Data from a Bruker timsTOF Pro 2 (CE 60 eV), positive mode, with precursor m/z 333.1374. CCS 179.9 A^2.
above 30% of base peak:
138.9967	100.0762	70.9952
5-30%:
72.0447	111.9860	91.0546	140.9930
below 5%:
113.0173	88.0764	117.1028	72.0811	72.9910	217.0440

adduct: [M+H]+
neutral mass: 332.1307
formula: C16H20N4O2S
groups: amide; urea; benzene ring; thiazole
smiles: C(=O)(CCNC(=O)Nc1nc(Cc2ccccc2)cs1)N(C)C
